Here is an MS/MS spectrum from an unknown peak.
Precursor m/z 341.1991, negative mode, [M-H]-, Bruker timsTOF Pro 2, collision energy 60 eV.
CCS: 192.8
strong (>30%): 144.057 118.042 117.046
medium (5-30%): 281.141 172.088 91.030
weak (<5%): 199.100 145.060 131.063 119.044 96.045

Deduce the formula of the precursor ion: C19H25N4O2-. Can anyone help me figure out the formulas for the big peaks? 281.141 C16H17N4O-, 172.088 C10H10N3-, 144.057 C8H6N3-, 131.063 C8H7N2-, 118.042 C6H4N3-, 117.046 C7H5N2-, 91.030 C5H3N2-. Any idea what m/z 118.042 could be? C6H4N3-. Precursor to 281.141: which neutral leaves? C3H8O. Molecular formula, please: C19H26N4O2. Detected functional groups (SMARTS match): amide, methoxy, nitrile, pyridine, piperidine. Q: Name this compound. 6-({1-[1-(2-methoxyethyl)cyclobutanecarbonyl]piperidin-4-yl}amino)pyridine-3-carbonitrile. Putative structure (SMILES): COCCC1(C(=O)N2CCC(Nc3ccc(C#N)cn3)CC2)CCC1.
